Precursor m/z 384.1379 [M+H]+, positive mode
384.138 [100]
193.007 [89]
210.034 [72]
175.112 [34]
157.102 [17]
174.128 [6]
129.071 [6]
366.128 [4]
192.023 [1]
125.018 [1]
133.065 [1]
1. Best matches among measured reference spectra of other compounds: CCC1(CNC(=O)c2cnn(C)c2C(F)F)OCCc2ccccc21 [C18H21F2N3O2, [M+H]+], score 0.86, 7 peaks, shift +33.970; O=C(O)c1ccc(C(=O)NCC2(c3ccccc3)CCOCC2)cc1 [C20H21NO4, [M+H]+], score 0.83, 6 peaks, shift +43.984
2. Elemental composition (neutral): C20H21N3O3S
3. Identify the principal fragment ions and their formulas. 193.007 C8H5N2O2S+; 175.112 C12H15O+; 157.102 C12H13+
4. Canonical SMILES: CCC1(CNC(=O)c2cnc3scc(C)n3c2=O)OCCc2ccccc21
5. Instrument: Bruker timsTOF Pro 2
6. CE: 20 eV
7. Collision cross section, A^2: 187.1
